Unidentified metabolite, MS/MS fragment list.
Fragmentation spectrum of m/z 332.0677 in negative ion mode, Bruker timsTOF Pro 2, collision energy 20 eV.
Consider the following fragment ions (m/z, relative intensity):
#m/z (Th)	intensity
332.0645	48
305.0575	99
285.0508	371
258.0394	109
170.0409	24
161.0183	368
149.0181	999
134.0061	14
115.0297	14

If [M-H]- is correct, the neutral compound is 332.0677 + 1.0073 = 333.0750 Da.
With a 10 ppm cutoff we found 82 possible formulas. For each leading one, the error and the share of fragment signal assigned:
C9H13FN7O4P -0.3 ppm, 100%
C16H13F2N3OS +0.7 ppm, 100%
C13H14F3N3O2S -2.7 ppm, 100%
C13H11F4N3O3 +4.0 ppm, 100%
Explained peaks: C16H13F2N3OS ties C13H11F4N3O3. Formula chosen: C16H13F2N3OS (+0.7 ppm, RDBE 11).
Breaking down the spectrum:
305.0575 C15H11F2N2OS-, loss of hydrogen cyanide (CHN)
285.0508 C15H10FN2OS-, loss of CH2FN
161.0183 C8H5N2S-, loss of C8H7F2NO
149.0181 C7H5N2S-, loss of C9H7F2NO
Which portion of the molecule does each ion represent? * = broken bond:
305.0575 *c1c(N)sc2c1CCN(C(=O)c1cc(F)c(C)cc1F)C2
161.0183 *c1sc2c(c1C#N)CCN(*)C2
The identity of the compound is Cc1cc(F)c(C(=O)N2CCc3c(sc(N)c3C#N)C2)cc1F, formula C16H13F2N3OS.
